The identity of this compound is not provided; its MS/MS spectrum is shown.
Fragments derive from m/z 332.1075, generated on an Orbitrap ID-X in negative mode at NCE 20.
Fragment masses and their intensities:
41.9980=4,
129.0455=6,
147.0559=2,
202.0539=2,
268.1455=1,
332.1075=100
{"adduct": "[M-H]-", "neutral_mass": "333.1147", "fragments": "129.0455 C8H5N2-, 41.9980 CNO-", "formula": "C16H19N3O3S", "rdbe": "9", "groups": "amide, sulfone, pyridine", "smiles": "CC1(C)CC(NC(=O)c2ccnc3ccncc23)CCS1(=O)=O"}
